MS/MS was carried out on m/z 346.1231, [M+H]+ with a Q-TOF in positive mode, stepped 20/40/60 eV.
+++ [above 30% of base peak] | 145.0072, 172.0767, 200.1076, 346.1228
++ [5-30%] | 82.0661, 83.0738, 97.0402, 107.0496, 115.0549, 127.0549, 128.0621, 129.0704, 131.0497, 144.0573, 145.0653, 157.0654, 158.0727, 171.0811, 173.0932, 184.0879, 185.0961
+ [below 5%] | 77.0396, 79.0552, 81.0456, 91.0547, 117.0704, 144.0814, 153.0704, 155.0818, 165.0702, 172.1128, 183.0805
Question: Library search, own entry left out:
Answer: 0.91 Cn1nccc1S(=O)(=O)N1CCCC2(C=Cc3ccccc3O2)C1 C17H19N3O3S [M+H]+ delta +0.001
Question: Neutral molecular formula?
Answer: C17H19N3O3S
Question: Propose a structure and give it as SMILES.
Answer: Cn1cc(S(=O)(=O)N2CCCC3(C=Cc4ccccc4O3)C2)cn1
Question: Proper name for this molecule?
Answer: 1'-[(1-methyl-1H-pyrazol-4-yl)sulfonyl]spiro[chromene-2,3'-piperidine]
